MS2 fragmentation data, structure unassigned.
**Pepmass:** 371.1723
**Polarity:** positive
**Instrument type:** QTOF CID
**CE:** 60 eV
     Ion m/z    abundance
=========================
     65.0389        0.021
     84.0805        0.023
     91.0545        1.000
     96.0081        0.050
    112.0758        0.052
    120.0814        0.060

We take [M+H]+, so the intact neutral weighs 371.1723 - 1.0073 = 370.1650 Da.
Note: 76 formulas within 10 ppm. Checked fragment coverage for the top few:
C16H23FN4O5 -0.6 ppm, 100%
C12H22N10O2S +0.6 ppm, 100%
C17H27N2O5P -2.0 ppm, 100%
C19H22N4O4 +2.5 ppm, 100%
Tie-break: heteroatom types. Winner C19H22N4O4 (+2.5 ppm, RDBE 11); runner-up C16H23FN4O5 needs more element kinds.
Diagnostic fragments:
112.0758 C6H10NO+, loss of C13H13N3O3
96.0081 C4H2NO2+, loss of C15H21N3O2
91.0545 C7H7+, loss of C12H16N4O4; benzyl/tropylium
Which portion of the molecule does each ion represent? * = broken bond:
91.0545 *Cc1ccccc1
The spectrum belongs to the C19H22N4O4 compound c1cccc(Cn2ccc(=O)n(CC(=O)N3CCC(C(N)=O)CC3)c2=O)c1.
